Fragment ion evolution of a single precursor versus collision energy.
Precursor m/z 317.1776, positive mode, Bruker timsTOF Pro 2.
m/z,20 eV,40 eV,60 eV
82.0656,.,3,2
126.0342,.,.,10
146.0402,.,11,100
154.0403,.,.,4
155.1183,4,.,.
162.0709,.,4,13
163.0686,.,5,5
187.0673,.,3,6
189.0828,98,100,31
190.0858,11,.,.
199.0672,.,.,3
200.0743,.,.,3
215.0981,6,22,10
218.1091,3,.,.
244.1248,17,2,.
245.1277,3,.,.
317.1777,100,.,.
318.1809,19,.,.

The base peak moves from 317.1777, C17H22FN4O+, at the lowest energy to 146.0402, C9H5FN+, at the highest.
- Anyone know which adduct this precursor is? [M+H]+
- Base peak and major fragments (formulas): 244.1248 C14H15FN3+; 215.0981 C13H12FN2+; 189.0828 C11H10FN2+; 146.0402 C9H5FN+; 126.0342 C9H4N+
- Molecular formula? C17H21FN4O
- Write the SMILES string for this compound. CCNC(=O)CN1CCN(c2ccc3ccc(F)cc3n2)CC1
